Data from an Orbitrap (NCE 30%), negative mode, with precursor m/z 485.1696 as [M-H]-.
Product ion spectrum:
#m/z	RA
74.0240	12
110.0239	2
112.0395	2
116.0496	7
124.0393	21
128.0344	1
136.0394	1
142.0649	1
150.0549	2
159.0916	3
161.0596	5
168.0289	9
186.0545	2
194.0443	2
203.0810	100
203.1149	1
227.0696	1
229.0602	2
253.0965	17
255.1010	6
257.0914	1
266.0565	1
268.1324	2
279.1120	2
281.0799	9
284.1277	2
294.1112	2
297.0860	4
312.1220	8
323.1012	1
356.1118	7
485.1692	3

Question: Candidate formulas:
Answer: C24H36ClO4PS (+1.7 ppm), C15H32FN8O3PS2 (+1.7 ppm), C18H29F3N4O6S (+1.8 ppm), C23H26F4N2O5 (-1.9 ppm), C28H26N2O6 (-4.5 ppm); 167 CHNOPSFCl formulas within 5 ppm
Question: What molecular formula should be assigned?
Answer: C28H26N2O6
Question: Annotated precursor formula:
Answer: C28H25N2O6-
Question: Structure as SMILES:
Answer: Cc1oc2cc3oc(=O)c(CCC(=O)NC(Cc4c[nH]c5ccccc45)C(=O)O)c(C)c3cc2c1C
Question: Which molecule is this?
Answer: EiM07-28450
